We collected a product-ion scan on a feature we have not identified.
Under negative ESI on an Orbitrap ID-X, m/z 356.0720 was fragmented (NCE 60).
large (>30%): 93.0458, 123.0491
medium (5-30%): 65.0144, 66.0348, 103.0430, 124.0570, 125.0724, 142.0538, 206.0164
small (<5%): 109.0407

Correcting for [M-H]-, the parent compound comes out at 356.0720 + 1.0073 = 357.0793 Da.
Mass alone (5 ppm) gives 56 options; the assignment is C14H16FN3O5S, error -0.5 ppm, RDBE 8.
The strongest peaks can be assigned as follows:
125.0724 C6H9N2O-, loss of C8H6FNO4S
124.0570 C7H7FN-, loss of C7H8N2O5S
109.0407 C5H5N2O-, loss of C9H10FNO4S
103.0430 C7H5N-, loss of C7H10FN2O5S
93.0458 C5H5N2-, loss of C9H10FNO5S
66.0348 C4H4N-, loss of C10H11FN2O5S
65.0144 C3HN2-, loss of C11H14FNO5S
Substructure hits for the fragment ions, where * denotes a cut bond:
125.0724 *c1cnn(CCOC)c1
124.0570 *Nc1c(F)ccc(C)c1*
109.0407 *OCCn1cc(*)cn1
93.0458 *CCn1cc(*)cn1
Confirmed: COCCn1cc(S(=O)(=O)Nc2c(F)ccc(C)c2C(=O)O)cn1 (C14H16FN3O5S).
